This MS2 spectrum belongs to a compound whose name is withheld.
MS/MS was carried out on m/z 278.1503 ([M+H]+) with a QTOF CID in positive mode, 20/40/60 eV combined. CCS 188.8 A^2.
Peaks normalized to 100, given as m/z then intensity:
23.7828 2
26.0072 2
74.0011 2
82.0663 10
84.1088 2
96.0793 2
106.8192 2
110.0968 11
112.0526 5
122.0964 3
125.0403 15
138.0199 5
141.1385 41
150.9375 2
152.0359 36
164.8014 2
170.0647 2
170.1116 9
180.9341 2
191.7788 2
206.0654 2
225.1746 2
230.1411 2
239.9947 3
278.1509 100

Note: [M+H]+ assumed; M = 278.1503 - 1.0073 = 277.1430 Da.
Formula: C14H19N3O3, +1.4 ppm, RDBE 7 (one of 11 candidates at 10 ppm).
Formulas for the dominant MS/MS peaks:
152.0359 C7H6NO3+, loss of C7H14N2
138.0199 C6H4NO3+, loss of C8H16N2
122.0964 C8H12N+, loss of C6H8N2O3
110.0968 C7H12N+, loss of C7H8N2O3
82.0663 C5H8N+, loss of C9H12N2O3
Fragmentation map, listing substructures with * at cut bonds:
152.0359 *C(=O)c1c[nH]c(=O)cc1OC
138.0199 *Oc1cc(=O)[nH]cc1C(*)=O
110.0968 *C12CCCC1NCC2
The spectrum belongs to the C14H19N3O3 compound COc1cc(=O)[nH]cc1C(=O)NC12CCCC1NCC2.
